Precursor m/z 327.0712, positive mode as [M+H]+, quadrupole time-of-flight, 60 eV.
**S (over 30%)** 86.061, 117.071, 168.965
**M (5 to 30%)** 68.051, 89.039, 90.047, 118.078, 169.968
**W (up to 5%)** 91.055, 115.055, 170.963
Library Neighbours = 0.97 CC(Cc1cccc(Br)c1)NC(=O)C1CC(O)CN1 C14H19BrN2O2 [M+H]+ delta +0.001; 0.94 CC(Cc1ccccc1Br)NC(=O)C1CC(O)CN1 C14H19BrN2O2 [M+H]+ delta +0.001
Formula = C14H19BrN2O2
Fragments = 168.965 C7H6Br+, 118.078 C9H10+, 117.071 C9H9+, 86.061 C4H8NO+, 68.051 C4H6N+
Smiles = C(=O)(NC(C)Cc1ccc(Br)cc1)C1CC(O)CN1
